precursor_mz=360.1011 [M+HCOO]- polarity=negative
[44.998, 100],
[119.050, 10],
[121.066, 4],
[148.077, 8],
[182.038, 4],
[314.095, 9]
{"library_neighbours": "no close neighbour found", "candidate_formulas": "C9H20ClFN5O2P (+0.6 ppm), C18H18ClNO2 (+0.9 ppm), C14H19FNO4P (-2.1 ppm), C16H17N3O2S (-4.0 ppm); 23 CHNOPSFCl formulas within 5 ppm", "formula": "C18H18ClNO2", "fragments": "314.095 C18H17ClNO2-, 148.077 C9H10NO-, 119.050 C8H7O-", "neutral_losses": "CH2O2 (formic acid from the adduct) to 314.095", "smiles": "O=C(CCc1cccc(Cl)c1)NCC1COc2ccccc21", "instrument": "Orbitrap ID-X, MSn scans merged into one pseudo-MS2", "collision_energy": "NCE 15/20/40/60 merged"}
